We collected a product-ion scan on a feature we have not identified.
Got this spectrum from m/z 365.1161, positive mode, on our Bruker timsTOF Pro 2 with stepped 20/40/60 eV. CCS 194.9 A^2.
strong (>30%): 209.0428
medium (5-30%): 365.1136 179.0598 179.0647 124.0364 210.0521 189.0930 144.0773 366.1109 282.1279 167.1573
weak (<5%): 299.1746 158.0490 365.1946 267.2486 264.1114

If [M+Na]+ is correct, the neutral compound is 365.1161 - 22.9892 = 342.1269 Da.
Formula: C16H18N6OS, +1.8 ppm, RDBE 11 (one of 71 candidates at 10 ppm).
MS2 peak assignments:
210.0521 C9H7N4NaO+, loss of C7H11N2S
209.0428 C9H6N4NaO+, loss of C7H12N2S
Which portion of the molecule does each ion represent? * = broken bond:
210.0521 *C(=O)Nc1ccc(-n2cccn2)nc1
209.0428 *C(=O)Nc1ccc(-n2cccn2)nc1
These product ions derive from Cc1cnc(C(C)CNC(=O)Nc2ccc(-n3cccn3)nc2)s1, molecular formula C16H18N6OS.
